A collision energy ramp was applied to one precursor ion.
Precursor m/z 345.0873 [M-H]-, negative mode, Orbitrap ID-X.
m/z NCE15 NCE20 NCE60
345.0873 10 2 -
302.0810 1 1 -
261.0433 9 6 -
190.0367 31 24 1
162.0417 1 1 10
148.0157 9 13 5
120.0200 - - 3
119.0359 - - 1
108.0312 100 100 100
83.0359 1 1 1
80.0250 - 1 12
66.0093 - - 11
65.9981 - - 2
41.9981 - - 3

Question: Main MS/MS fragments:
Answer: 190.0367 C7H4N5O2-, 162.0417 C6H4N5O-, 108.0312 C3H2N5-, 66.0093 C2N3-
Question: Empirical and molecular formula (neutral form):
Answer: C15H15ClN6O2
Question: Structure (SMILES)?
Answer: CN(Cc1ccc(Cl)cc1)C(=O)CCc1nc(-c2ncn[nH]2)no1
